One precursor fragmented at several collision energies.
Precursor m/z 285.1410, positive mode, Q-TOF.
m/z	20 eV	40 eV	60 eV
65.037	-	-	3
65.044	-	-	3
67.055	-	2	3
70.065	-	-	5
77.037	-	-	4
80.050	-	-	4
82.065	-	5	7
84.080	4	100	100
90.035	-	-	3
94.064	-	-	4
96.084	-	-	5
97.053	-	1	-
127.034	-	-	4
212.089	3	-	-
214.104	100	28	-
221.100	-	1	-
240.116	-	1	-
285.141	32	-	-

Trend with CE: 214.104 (C11H14F2NO+) dominant early, 84.080 (C5H10N+) dominant late.
- By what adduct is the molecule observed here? [M+H]+
- Neutral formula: C14H18F2N2O2
- Write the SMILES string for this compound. CC(N)C(=O)N1CCC(Oc2ccc(F)cc2F)CC1
